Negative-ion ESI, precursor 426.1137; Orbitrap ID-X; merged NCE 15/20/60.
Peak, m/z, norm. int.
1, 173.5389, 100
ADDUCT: [M+Cl]-
NEUTRAL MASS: 391.1445
FORMULA: C21H18FN5O2
